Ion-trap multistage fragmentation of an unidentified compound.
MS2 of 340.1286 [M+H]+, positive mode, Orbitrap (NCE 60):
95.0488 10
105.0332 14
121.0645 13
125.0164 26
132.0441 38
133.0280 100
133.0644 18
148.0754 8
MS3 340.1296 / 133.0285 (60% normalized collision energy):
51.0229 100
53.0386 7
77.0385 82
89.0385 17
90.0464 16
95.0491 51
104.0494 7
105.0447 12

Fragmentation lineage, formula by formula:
C18H18N3O4+, minus C10H13N3O2 gives C8H5O2+
1. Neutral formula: C18H17N3O4
2. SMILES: COc1ccc(C(CC2OC(=O)c3ccccc32)=NNC(N)=O)cc1
